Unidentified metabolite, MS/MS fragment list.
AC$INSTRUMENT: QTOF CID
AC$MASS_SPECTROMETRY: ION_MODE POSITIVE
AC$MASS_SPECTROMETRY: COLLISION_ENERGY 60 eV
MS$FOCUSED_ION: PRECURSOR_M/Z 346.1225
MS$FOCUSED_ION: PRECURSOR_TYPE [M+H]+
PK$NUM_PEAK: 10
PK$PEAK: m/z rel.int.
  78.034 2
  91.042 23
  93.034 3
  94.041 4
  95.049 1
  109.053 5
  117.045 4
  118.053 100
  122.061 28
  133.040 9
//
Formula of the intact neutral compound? C17H19N3O3S
Does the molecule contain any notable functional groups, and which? phenol; aniline nitrogen; sulfonamide; benzene ring; pyridine
Can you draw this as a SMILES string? c1ccnc2[nH]cc(S(=O)(=O)N(CC(C)C)c3cccc(O)c3)c12
